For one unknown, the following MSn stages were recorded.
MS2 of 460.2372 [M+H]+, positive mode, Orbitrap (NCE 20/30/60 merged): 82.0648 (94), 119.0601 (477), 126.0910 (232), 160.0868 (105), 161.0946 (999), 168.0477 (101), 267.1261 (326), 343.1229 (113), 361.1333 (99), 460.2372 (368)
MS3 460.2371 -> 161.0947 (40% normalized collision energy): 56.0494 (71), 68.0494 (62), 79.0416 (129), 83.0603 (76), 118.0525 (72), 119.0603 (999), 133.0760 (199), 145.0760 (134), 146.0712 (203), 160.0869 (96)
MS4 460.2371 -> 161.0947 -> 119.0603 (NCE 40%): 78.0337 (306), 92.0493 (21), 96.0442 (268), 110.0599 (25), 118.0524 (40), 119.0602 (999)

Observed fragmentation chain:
C23H34N5O3S+ -(C14H23N2O3S)-> C9H11N3+ -(C2H4N)-> C7H7N2+
Elemental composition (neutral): C23H33N5O3S. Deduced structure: Cc1c(C(=O)N2CCC(C)CC2)c(S(=O)(=O)N2CCN(c3ccccn3)CC2)c(C)n1C. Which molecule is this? 1-(PYRIDIN-2-YL)-4-{[1,2,5-TRIMETHYL-4-(4-METHYLPIPERIDINE-1-CARBONYL)-1H-PYRROL-3-YL]SULFONYL}PIPERAZINE.
